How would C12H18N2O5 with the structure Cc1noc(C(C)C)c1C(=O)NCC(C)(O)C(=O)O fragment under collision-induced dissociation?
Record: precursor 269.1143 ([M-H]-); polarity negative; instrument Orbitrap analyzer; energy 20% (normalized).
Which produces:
167.083 -- 4
223.110 -- 18
251.105 -- 2
269.115 -- 100
